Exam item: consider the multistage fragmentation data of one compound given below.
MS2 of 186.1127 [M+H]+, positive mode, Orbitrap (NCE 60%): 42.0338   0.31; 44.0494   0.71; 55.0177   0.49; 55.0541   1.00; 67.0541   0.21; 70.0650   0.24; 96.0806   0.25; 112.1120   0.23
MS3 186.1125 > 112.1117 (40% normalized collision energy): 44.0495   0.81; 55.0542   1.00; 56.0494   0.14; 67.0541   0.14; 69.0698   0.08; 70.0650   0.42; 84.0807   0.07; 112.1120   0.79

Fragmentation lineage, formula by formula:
C9H16NO3+ -(C2H2O3)-> C7H14N+
formula	C9H15NO3
smiles	C(C(=O)O)N1CCCCCCC1=O
name	2-(2-oxoazocan-1-yl)acetic acid
